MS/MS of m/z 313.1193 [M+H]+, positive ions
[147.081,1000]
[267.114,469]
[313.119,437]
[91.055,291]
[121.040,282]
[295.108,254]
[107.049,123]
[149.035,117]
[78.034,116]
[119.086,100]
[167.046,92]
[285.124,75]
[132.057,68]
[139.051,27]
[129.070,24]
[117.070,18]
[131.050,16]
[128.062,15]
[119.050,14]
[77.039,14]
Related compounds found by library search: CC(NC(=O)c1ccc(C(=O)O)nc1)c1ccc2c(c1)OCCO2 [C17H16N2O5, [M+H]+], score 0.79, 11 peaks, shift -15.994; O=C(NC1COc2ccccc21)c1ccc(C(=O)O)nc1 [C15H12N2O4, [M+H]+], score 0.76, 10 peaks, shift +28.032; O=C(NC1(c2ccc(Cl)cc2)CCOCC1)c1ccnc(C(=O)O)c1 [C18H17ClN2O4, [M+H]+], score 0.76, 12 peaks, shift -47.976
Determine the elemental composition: C17H16N2O4
Identify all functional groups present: carboxylic acid; amide; benzene ring; pyridine
SMILES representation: O=C(NC1CCCOc2ccccc21)c1ccc(C(=O)O)nc1
Instrument: Bruker timsTOF Pro 2
CE: stepped 20/40/60 eV
CCS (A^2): 181.1
